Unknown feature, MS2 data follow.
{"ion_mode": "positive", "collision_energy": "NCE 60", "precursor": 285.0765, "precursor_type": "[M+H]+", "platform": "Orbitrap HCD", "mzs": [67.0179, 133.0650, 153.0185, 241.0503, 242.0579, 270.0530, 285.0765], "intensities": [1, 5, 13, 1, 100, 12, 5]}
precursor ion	C16H13O5+
formula	C16H12O5
rdbe	11
np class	Shikimates and Phenylpropanoids; Flavonoids; Flavones
name	acacetin
smiles	COc1ccc(-c2cc(=O)c3c(O)cc(O)cc3o2)cc1
